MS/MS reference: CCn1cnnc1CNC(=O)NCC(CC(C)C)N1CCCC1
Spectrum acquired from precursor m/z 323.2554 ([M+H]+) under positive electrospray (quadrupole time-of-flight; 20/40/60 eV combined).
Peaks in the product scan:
- Strong, 30-100%: 197.1649 [C11H21N2O+] 323.2558 [C16H31N6O+] 153.0772 [C6H9N4O+] 110.0719 [C5H8N3+] 171.1863 [C10H23N2+]
- Medium, 5-30%: 154.1604 [C10H20N+] 82.0400 [C3H4N3+] 127.0979 [C5H11N4+] 72.0812 [C4H10N+] 98.0724 [C4H8N3+] 84.0815 [C5H10N+] 252.1839 [C12H22N5O+]
Collision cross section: 175.7
